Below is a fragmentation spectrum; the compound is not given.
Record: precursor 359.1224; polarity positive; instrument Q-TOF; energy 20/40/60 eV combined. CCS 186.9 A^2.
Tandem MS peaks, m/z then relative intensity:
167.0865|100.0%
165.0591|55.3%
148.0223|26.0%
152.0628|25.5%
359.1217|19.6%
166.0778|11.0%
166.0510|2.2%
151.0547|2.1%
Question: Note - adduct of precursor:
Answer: [M+H]+
Question: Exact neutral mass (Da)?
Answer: 358.1140
Question: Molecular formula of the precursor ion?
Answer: C22H19N2OS+
Question: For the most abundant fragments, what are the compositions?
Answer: 167.0865 C13H11+; 166.0778 C13H10+; 148.0223 C8H6NS+
Question: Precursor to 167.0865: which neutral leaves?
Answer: C9H8N2OS
Question: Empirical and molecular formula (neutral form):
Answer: C22H18N2OS
Question: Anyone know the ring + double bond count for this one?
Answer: 15
Question: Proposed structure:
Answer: O=C(NCc1nc2ccccc2s1)C(c1ccccc1)c1ccccc1
